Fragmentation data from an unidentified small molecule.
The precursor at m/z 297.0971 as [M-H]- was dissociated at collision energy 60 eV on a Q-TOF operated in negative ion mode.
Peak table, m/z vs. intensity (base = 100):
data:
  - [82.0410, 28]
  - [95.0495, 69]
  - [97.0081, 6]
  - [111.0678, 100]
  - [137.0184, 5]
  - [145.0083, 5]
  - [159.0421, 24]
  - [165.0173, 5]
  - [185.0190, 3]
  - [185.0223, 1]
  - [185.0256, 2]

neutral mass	298.1041
precursor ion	C13H12F3N4O-
fragments	159.0421 C8H6F3-, 111.0678 C4H7N4-, 82.0410 C3H4N3-
formula	C13H13F3N4O
rdbe	8
groups	amide; benzene ring; trifluoromethyl
smiles	Cc1nc(CNC(=O)Cc2cccc(C(F)(F)F)c2)n[nH]1
